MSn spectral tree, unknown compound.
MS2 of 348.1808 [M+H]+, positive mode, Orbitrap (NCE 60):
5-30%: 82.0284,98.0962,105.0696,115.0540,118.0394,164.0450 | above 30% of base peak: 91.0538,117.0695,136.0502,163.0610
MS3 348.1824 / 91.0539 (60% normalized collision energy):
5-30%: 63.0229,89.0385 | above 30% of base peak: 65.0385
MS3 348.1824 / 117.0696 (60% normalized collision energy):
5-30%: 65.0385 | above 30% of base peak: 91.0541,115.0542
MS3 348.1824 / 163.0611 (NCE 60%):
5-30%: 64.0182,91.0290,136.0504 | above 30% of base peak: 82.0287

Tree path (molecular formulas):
C20H22N5O+, minus C13H15N5O gives C7H7+
C20H22N5O+, minus C11H13N5O gives C9H9+
FORMULA	C20H21N5O
SMILES	CC1CCC(c2ccccc2)N(C(=O)c2cccc(-n3cncn3)n2)C1
